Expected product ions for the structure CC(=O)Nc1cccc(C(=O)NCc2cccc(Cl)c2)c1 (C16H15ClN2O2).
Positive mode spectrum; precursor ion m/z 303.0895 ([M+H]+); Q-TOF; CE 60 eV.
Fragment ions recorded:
**tall (>30%)** 89.0386 [C7H5+] 125.0156 [C7H6Cl+]
**medium (5-30%)** 90.0460 [C7H6+] 98.9998
**short (<5%)** 72.9838 92.0494 [C6H6N+]
